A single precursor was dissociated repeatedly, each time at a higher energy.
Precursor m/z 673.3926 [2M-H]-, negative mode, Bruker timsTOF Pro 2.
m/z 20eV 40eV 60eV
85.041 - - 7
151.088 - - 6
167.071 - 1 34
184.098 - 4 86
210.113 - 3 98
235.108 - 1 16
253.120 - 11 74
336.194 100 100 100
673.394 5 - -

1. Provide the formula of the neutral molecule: C17H27N3O4
2. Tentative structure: C(C)(NC(=O)CC1CCC(C(=O)O)CC1)c1nc(C(C)(C)C)no1
